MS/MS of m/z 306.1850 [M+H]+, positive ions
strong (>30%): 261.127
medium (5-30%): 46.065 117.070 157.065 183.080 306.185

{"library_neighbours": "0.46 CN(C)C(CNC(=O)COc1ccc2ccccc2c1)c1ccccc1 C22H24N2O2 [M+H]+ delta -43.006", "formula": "C21H23NO", "fragments": "261.127 C19H17O+, 183.080 C13H11O+, 157.065 C11H9O+, 117.070 C9H9+, 46.065 C2H8N+", "rdbe": "11", "class": "Naphthalenes", "groups": "tertiary amine; benzene ring", "smiles": "CN(C)C(CCOc1cccc2ccccc12)c1ccccc1", "name": "Dapoxetine", "instrument": "Orbitrap ID-X", "collision_energy": "NCE 15%"}
